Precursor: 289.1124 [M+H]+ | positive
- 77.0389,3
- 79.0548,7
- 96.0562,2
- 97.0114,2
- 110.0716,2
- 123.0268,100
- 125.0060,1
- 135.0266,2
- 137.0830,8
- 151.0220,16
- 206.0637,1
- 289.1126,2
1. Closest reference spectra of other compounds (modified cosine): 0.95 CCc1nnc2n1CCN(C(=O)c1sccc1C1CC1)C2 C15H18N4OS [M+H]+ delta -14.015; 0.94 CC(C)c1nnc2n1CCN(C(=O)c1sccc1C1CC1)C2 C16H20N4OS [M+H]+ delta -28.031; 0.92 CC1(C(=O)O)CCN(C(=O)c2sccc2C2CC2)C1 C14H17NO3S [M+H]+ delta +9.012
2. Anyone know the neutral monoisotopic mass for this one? 288.1045
3. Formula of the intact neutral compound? C14H16N4OS
4. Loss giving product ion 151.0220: C6H10N4
5. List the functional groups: amide; thiophene
6. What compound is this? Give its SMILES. Cc1nnc2n1CCN(C(=O)c1sccc1C1CC1)C2
7. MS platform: Bruker timsTOF Pro 2
8. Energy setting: 40 eV
9. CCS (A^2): 168.1
